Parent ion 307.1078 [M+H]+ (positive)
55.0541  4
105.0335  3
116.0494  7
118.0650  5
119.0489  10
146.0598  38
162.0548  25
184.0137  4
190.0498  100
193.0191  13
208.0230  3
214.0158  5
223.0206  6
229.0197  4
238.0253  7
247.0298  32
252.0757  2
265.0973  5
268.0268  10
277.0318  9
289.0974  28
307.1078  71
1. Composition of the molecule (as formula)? C18H14N2O3
2. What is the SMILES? CC(=O)c1cccc(NC(=O)c2ncc(-c3ccccc3)o2)c1
3. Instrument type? Orbitrap ID-X
4. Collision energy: 20% (normalized)
